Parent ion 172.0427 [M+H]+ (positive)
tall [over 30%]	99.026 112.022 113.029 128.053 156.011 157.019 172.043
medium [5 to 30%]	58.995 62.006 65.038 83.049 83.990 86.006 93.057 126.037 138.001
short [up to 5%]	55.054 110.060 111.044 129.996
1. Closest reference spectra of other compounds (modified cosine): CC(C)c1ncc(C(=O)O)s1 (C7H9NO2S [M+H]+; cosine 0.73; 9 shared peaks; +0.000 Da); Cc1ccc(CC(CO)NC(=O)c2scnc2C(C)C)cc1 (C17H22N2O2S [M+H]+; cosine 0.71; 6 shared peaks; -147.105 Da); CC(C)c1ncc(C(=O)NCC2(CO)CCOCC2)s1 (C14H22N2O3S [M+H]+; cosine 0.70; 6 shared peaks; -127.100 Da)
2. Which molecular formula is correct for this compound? C7H9NO2S
3. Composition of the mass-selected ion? C7H10NO2S+
4. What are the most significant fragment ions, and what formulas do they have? 128.053 C6H10NS+; 113.029 C5H7NS+; 112.022 C5H6NS+
5. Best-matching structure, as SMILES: CC(C)c1ncsc1C(=O)O
6. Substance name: 4-Isopropylthiazole-5-carboxylic acid
7. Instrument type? Orbitrap ID-X
8. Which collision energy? NCE 45
